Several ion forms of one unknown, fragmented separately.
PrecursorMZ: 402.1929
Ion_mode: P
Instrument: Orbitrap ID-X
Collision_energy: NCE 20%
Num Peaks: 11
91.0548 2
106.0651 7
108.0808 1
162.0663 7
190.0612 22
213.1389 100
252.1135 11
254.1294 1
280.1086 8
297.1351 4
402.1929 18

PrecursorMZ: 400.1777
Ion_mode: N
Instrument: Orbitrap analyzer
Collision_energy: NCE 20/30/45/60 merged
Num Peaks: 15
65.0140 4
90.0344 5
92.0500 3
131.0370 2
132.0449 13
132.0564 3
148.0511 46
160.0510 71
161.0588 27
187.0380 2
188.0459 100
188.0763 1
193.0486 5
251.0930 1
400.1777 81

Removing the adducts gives 401.1856 from 402.1929 as [M+H]+; 401.1850 from 400.1777 as [M-H]-.
Q: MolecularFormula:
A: C23H23N5O2
Q: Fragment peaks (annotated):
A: from the [M-H]- precursor, 188.0459 C9H6N3O2-, 161.0588 C8H7N3O-, 160.0510 C8H6N3O-, 148.0511 C7H6N3O-, 132.0449 C8H6NO-
Q: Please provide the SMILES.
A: Cc1nc2cc[nH]n2c(=O)c1CC(=O)N(Cc1ccccc1)C(C)c1ccccn1
